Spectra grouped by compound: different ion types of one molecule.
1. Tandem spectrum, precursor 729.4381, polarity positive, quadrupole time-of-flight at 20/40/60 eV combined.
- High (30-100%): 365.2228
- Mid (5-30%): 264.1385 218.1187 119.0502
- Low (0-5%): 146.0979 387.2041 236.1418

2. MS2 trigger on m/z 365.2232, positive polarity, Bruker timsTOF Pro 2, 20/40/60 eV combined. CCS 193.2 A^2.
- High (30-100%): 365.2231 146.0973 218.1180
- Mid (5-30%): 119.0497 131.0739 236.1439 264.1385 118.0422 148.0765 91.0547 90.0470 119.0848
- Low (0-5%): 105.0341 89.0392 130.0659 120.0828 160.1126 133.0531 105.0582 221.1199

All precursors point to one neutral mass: 364.2154 from 729.4381 as [2M+H]+, 364.2159 from 365.2232 as [M+H]+.
Formula: C23H28N2O2
Fragments: from the [2M+H]+ precursor, 365.2228 C23H29N2O2+, 264.1385 C18H18NO+, 218.1187 C13H16NO2+, 146.0979 C10H12N+, 119.0502 C8H7O+
Smiles: Cc1cc2c(cc1C)N(C(=O)c1ccc(CN(C)C(=O)C(C)C)cc1)CC2
